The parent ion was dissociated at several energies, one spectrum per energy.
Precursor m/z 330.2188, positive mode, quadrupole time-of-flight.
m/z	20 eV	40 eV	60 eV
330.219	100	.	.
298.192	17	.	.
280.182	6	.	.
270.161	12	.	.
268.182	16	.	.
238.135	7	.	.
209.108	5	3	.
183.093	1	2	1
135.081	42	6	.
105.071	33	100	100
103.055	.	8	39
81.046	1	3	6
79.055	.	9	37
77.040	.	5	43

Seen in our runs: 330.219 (C19H28N3O2+) tops the low-energy scan, 105.071 (C8H9+) tops the high-energy scan.
Q: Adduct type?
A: [M+H]+
Q: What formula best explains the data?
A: C19H27N3O2
Q: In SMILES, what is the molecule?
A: c1(COC)cccc(CNC2CCOC2c2ccnn2C(C)C)c1
Q: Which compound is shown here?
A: (2S,3S)-N-{[3-(methoxymethyl)phenyl]methyl}-2-[1-(propan-2-yl)-1H-pyrazol-5-yl]oxolan-3-amine
